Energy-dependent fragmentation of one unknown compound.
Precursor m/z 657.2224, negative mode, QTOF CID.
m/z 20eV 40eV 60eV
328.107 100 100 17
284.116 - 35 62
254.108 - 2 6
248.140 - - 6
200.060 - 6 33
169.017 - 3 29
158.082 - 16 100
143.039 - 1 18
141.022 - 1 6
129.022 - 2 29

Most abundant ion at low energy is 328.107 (C14H19ClN3O4-); at high energy it is 158.082 (C7H12NO3-).
ADDUCT	[2M-H]-
FORMULA	C14H20ClN3O4
SMILES	Cc1nn(CC(=O)N(CC(=O)O)C2CCOCC2)c(C)c1Cl
